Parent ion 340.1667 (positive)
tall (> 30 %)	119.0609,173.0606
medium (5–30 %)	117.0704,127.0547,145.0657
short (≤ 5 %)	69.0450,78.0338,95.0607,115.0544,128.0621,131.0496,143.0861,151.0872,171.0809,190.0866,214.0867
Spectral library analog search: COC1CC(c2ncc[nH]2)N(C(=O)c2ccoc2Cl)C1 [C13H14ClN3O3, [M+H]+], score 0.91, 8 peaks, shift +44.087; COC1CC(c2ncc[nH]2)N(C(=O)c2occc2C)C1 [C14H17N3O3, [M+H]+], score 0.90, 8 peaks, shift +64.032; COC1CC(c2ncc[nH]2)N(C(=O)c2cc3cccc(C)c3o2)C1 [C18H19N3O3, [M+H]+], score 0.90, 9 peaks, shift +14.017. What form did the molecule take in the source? [M+H]+. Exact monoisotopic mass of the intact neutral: 339.1583. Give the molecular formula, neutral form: C19H21N3O3. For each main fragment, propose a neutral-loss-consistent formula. 173.0606 C11H9O2+; 145.0657 C10H9O+; 127.0547 C10H7+; 119.0609 C7H7N2+; 117.0704 C9H9+. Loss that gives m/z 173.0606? C8H13N3O. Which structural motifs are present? amide; methoxy; benzene ring; pyrrolidine; furan; imidazole. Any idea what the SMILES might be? CCc1c(C(=O)N2CC(OC)CC2c2ncc[nH]2)oc2ccccc12. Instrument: Bruker timsTOF Pro 2. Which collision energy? 40 eV. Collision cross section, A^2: 184.0.
